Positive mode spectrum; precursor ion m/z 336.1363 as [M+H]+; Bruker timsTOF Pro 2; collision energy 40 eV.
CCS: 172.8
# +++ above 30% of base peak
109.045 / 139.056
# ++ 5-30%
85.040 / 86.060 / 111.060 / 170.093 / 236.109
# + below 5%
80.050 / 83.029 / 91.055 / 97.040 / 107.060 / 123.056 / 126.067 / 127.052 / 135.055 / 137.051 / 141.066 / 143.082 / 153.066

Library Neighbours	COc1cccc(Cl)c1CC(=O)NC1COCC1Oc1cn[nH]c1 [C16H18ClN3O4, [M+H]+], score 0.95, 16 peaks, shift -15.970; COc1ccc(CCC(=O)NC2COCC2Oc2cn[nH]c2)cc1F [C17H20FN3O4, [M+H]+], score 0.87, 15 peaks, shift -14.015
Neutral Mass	335.1281
Formula	C16H18FN3O4
Diagnostic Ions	109.045 = fluorobenzyl
Groups	amide; methoxy; benzene ring; pyrazole; aryl fluoride
Smiles	COc1ccc(F)cc1CC(=O)NC1COCC1Oc1cn[nH]c1
